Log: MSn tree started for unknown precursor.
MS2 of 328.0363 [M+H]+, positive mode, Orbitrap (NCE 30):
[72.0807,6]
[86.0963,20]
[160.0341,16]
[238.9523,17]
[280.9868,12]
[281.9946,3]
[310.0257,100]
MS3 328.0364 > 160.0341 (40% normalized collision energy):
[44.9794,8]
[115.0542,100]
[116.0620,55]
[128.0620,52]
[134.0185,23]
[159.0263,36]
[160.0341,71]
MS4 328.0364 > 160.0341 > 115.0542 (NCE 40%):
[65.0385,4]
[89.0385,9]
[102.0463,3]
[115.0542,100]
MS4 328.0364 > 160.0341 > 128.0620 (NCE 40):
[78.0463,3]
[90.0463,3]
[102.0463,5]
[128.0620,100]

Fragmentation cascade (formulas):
C14H19BrNOS+ -(C4H11BrNO)-> C10H8S+ -(CHS)-> C9H7+
C14H19BrNOS+ -(C4H11BrNO)-> C10H8S+ -(S)-> C10H8+
- Assigned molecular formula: C14H18BrNOS
- Any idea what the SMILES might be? CCN(CC)CC(O)c1cc2cc(Br)ccc2s1
